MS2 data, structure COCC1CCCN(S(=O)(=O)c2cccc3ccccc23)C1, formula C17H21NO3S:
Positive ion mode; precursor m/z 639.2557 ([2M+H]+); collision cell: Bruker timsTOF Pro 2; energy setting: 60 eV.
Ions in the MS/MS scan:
127.0568 (100), 143.0514 (50), 128.1065 (35, C7H14NO+), 98.0975 (29, C6H12N+)
CCS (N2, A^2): 233.2
